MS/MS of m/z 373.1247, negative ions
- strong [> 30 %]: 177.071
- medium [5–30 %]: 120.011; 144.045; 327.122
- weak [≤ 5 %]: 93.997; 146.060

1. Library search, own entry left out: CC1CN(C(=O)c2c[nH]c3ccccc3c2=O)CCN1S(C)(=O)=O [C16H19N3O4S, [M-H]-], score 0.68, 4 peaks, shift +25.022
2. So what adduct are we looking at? [M+HCOO]-
3. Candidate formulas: C15H21FN2O3S (+2.5 ppm), C9H22FN6O2PS (+5.6 ppm), C14H20F4O4 (-10.0 ppm); 61 CHNOPSFCl formulas within 10 ppm
4. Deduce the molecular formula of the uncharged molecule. C15H21FN2O3S
5. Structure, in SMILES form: CS(=O)(=O)NC1CCN(C(=O)CCc2ccccc2F)CC1
6. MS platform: Bruker timsTOF Pro 2
7. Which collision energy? 40 eV
8. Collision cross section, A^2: 186.1
